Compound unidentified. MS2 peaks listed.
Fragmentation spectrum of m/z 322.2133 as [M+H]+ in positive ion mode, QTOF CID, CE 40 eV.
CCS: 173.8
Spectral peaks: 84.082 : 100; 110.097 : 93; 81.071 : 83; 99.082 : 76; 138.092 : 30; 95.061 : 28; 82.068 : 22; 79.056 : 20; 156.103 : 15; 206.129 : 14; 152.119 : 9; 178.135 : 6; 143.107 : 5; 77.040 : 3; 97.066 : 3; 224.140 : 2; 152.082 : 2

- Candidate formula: C17H27N3O3
- Resolved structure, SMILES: CC(OCC1CCCCO1)C(=O)N1CCCC(n2cccn2)C1
